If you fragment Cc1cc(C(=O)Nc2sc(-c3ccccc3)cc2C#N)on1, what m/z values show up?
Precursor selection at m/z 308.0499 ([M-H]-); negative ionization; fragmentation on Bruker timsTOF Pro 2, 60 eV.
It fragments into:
>30%: [165.046]
5-30%: [184.023 [C11H6NS-]; 140.051; 81.976]
<5%: [223.035 [C13H7N2S-]; 133.012; 222.025 [C13H6N2S-]; 89.015]
